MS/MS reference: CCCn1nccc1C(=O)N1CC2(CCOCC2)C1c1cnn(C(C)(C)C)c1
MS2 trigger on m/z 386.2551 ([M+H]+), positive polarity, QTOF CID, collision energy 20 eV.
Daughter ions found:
# intense
165.103 [C9H13N2O+] / 166.098 [C8H12N3O+] / 330.193 [C17H24N5O2+]
# moderate
221.165 [C13H21N2O+] / 386.255 [C21H32N5O2+]
# faint
95.024 [C4H3N2O+] / 137.071 [C7H9N2O+] / 262.155 [C14H20N3O2+]
